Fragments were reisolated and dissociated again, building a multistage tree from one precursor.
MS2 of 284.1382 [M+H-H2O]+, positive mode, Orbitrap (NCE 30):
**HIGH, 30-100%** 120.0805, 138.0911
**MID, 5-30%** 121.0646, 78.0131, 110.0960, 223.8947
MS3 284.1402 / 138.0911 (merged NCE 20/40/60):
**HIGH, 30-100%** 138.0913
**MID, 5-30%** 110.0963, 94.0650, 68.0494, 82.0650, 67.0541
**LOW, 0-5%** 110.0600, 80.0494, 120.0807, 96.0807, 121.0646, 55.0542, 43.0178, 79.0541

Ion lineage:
C16H18N3O2+, minus C8H6N2O gives C8H12NO+
FORMULA	C16H19N3O3
CLASS	Diazanaphthalenes
NP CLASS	Alkaloids; Anthranilic acid alkaloids
NAME	Febrifugine
SMILES	O=C(CC1NCCCC1O)Cn1cnc2ccccc2c1=O
MAIN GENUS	Hydrangea
